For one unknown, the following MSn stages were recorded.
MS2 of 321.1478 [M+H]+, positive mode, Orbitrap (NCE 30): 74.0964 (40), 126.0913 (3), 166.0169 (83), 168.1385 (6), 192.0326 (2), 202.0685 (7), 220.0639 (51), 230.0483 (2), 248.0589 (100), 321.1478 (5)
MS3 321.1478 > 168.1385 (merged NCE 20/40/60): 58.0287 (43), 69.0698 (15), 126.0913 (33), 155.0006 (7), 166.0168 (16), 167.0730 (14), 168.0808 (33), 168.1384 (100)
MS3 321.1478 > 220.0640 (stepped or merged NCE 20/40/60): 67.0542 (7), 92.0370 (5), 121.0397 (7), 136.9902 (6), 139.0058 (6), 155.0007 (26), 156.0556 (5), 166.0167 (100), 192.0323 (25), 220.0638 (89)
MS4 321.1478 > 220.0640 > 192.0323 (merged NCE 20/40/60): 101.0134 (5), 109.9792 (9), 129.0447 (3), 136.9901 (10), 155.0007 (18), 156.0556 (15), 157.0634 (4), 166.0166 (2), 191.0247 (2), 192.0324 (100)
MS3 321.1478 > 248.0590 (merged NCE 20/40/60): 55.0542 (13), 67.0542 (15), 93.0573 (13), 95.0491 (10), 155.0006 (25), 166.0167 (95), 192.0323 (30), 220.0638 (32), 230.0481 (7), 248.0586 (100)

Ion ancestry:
C16H22ClN4O+ -(C6H4ClN3)-> C10H18NO+
C16H22ClN4O+ -(C5H11NO)-> C11H11ClN3+ -(C2H4)-> C9H7ClN3+
C16H22ClN4O+ -(C4H11N)-> C12H11ClN3O+
Anyone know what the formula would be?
C16H21ClN4O
Write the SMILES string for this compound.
CC(C)N(C)C(=O)C1CCN(c2ncc(C#N)cc2Cl)CC1
